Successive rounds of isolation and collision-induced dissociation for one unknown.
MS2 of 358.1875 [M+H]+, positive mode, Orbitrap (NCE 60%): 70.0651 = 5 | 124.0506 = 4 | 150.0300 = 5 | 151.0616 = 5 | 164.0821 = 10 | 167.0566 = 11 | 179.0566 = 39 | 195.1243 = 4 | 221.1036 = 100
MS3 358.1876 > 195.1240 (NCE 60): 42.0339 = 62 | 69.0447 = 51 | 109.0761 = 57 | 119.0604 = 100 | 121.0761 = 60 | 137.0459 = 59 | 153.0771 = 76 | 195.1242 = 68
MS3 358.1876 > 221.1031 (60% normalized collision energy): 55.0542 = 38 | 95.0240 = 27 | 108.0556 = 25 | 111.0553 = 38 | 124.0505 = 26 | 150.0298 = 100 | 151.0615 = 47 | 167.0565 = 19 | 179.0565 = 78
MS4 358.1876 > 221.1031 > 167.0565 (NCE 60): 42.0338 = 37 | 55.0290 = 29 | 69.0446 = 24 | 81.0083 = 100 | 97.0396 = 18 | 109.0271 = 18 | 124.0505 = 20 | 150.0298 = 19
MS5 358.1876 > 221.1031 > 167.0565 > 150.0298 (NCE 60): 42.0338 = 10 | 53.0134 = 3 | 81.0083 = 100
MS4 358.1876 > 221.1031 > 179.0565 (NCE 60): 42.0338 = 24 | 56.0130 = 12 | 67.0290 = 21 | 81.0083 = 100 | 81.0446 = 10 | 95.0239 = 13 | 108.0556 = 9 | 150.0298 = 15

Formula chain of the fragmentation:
C18H24N5O3+ -(C9H9NO2)-> C9H15N4O+
C18H24N5O3+ -(C8H11NO)-> C10H13N4O2+ -(C4H6)-> C6H7N4O2+ -(H3N)-> C6H4N3O2+
C18H24N5O3+ -(C8H11NO)-> C10H13N4O2+ -(C3H6)-> C7H7N4O2+
formula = C18H23N5O3
smiles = COc1ccc(NC(=O)Nc2cnc(OC)nc2N2CCCC2)c(C)c1
